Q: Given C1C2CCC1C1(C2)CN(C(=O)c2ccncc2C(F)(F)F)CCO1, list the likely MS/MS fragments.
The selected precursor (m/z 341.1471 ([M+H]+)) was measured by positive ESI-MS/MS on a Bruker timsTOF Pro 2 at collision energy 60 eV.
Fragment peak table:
+++ above 30% of base peak: m/z 148.037 [C6H5F3N+]
++ 5-30%: m/z 79.054 [C6H7+], 128.031 [C6H4F2N+], 146.022 [C6H3F3N+], 147.029 [C6H4F3N+]
+ below 5%: m/z 77.039 [C6H5+], 81.070 [C6H9+], 91.055 [C7H7+], 95.086 [C7H11+], 101.020, 161.046, 162.054, 166.123 [C10H16NO+]
CCS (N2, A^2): 178.5
